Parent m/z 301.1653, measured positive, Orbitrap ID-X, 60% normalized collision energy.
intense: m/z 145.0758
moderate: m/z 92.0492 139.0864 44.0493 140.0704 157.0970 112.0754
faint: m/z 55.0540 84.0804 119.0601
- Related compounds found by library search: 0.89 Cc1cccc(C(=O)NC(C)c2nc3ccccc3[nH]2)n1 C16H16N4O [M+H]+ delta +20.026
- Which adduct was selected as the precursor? [M+H]+
- Formula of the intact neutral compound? C16H20N4O2
- Diagnostic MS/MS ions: 84.0804 = tetrahydropyridinium (piperidine type)
- functional_groups: amide, lactam, benzene ring, imidazole
- Structure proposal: CC(NC(=O)C1CCN(C)C(=O)C1)c1nc2ccccc2[nH]1
